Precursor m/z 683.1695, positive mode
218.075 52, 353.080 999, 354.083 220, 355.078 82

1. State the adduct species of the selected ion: [2M+Na]+
2. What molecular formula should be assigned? C14H14N6O2S
3. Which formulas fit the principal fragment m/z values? 218.075 C11H12N3S+
4. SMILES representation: Cc1cc2c(N3CCCC3c3nc(C(N)=O)no3)ncnc2s1
5. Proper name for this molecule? 5-(1-{6-methylthieno[2,3-d]pyrimidin-4-yl}pyrrolidin-2-yl)-1,2,4-oxadiazole-3-carboxamide
6. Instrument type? Bruker timsTOF Pro 2
7. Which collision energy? 40 eV
8. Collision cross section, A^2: 235.9
